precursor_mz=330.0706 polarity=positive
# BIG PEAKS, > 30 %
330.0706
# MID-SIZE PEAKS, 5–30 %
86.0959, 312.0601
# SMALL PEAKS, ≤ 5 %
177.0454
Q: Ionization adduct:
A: [M+H]+
Q: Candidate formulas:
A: C16H12FN3O2S (-0.3 ppm), C19H11N3OS (+3.2 ppm), C9H9F2N9OS (+4.4 ppm); 42 CHNOPSFCl formulas within 5 ppm
Q: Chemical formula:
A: C16H12FN3O2S
Q: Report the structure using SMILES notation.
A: O=C(O)CSc1nnc(-c2ccc(F)cc2)n1-c1ccccc1
Q: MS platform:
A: Orbitrap ID-X
Q: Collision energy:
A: 20% (normalized)
